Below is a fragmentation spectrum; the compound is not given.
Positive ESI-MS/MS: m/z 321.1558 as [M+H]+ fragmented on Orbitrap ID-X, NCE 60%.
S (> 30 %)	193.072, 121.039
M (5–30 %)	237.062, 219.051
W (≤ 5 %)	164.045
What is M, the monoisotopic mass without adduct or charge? 320.1485. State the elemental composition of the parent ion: C15H21N4O4+. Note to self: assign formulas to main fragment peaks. 237.062 C9H9N4O4+, 219.051 C9H7N4O3+, 193.072 C8H9N4O2+, 164.045 C7H6N3O2+. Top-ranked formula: C15H20N4O4. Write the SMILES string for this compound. c1(OCC)ccc(-c2noc(CNC(=O)OC(C)(C)C)n2)cn1.
